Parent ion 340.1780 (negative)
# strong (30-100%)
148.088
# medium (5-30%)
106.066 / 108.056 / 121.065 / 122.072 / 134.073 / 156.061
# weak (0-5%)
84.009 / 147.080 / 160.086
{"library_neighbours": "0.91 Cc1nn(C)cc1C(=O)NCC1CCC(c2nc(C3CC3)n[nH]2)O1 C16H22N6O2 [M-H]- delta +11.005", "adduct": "[M-H]-", "formula": "C18H23N5O2", "precursor_ion": "C18H22N5O2-", "smiles": "Cc1ccc(C(=O)NCC2CCC(c3nc(C4CC4)n[nH]3)O2)c(C)n1", "instrument": "Bruker timsTOF Pro 2", "collision_energy": "60 eV", "ccs": "195.1"}
